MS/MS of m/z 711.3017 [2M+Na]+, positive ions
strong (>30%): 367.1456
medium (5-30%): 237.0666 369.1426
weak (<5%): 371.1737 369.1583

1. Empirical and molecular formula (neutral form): C19H24N2O2S
2. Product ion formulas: 237.0666 C9H14N2NaO2S+
3. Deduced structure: Cc1ccc(S(=O)(=O)NC2(c3ccccc3)CCC2)cc1N(C)C
4. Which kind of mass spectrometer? Bruker timsTOF Pro 2
5. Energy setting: stepped 20/40/60 eV
6. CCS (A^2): 266.0
